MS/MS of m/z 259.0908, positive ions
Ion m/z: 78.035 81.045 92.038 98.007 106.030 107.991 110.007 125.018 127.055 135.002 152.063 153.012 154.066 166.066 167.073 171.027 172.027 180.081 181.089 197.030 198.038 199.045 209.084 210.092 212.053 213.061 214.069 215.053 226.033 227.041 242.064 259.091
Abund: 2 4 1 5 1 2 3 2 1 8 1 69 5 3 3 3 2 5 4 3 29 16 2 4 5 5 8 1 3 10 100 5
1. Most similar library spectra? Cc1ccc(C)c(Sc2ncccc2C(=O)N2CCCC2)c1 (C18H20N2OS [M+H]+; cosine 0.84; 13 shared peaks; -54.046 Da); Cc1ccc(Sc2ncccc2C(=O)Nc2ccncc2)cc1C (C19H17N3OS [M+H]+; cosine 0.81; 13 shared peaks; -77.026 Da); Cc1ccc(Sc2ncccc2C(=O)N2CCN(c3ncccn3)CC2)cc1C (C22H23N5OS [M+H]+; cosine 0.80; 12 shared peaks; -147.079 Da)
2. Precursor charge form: [M+H]+
3. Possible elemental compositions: C8H13F3N2O4 (+3.0 ppm), C14H14N2OS (+3.3 ppm), C19H11F (-3.7 ppm), C12H16FO3P (+5.5 ppm), C9H20FO3PS (-7.6 ppm); 28 CHNOPSFCl formulas within 10 ppm
4. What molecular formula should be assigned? C14H14N2OS
5. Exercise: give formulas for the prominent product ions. 242.064 C14H12NOS+; 227.041 C13H9NOS+; 214.069 C13H12NS+; 212.053 C13H10NS+; 199.045 C12H9NS+; 198.038 C12H8NS+; 153.012 C6H5N2OS+; 135.002 C6H3N2S+
6. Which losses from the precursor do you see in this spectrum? H3N (ammonia) to 242.064, CH3NO (formamide (or NH3 + CO)) to 214.069
7. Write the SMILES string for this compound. Cc1ccc(Sc2ncccc2C(N)=O)cc1C
8. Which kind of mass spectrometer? Bruker timsTOF Pro 2
9. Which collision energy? stepped 20/40/60 eV
